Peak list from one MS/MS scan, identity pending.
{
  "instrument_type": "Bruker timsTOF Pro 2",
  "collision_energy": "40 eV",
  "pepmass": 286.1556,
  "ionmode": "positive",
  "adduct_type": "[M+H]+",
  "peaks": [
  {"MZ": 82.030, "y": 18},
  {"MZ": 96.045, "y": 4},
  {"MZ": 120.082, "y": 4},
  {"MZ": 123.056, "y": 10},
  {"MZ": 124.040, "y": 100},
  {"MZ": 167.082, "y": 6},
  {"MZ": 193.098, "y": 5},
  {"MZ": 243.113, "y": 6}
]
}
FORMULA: C16H19N3O2
SMILES: Cc1nc(C(=O)N2CCN(c3ccccc3)CC2)c(C)o1
